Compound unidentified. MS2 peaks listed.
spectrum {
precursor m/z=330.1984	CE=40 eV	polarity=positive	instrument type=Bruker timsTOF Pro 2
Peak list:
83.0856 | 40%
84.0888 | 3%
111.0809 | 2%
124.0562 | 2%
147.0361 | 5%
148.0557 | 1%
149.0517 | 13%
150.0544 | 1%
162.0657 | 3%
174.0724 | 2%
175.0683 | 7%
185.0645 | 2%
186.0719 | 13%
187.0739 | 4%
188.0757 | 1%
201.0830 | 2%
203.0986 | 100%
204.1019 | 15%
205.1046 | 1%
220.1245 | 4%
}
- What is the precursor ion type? [M+H]+
- What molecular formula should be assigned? C19H24FN3O
- Inferred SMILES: N#Cc1cc(F)ccc1N1CCC(NC(=O)CC2CCCC2)CC1
